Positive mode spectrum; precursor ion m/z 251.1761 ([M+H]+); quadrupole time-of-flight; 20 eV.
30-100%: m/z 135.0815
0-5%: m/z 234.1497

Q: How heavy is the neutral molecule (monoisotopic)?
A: 250.1681
Q: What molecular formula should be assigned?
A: C14H22N2O2
Q: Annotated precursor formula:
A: C14H23N2O2+
Q: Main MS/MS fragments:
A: 234.1497 C14H20NO2+; 135.0815 C9H11O+
Q: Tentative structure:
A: COc1ccc(CN(C)C(=O)CCCN)cc1C
Q: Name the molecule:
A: 4-amino-N-[(4-methoxy-3-methylphenyl)methyl]-N-methylbutanamide
